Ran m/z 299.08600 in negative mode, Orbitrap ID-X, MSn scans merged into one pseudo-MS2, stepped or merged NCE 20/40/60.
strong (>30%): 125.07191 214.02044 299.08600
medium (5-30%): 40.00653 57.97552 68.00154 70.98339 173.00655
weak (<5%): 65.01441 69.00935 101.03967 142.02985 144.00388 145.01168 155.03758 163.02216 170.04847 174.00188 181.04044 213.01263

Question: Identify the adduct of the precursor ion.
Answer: [M-H]-
Question: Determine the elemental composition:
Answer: C16H16N2O2S
Question: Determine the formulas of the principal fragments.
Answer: 214.02044 C11H6N2OS-, 101.03967 C8H5-
Question: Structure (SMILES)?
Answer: CC(C)(C)C(=O)Nc1nc(-c2cc3ccccc3o2)cs1
